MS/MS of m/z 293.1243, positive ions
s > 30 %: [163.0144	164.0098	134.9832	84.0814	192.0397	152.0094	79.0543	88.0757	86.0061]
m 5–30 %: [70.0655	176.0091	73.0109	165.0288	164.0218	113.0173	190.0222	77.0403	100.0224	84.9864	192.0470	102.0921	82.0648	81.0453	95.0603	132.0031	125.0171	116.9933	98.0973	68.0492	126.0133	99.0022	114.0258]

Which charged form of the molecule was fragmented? [M+H]+
Formula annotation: C11H18F2N4OS
Report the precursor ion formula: C11H19F2N4OS+
In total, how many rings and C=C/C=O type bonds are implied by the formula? 4
Contained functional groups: alcohol; tertiary amine; piperazine
Q: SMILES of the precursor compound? CC1CN(c2nnc(C(F)F)s2)CC(C)N1CCO
Which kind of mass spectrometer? Bruker timsTOF Pro 2
CE: 60 eV
CCS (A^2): 165.3
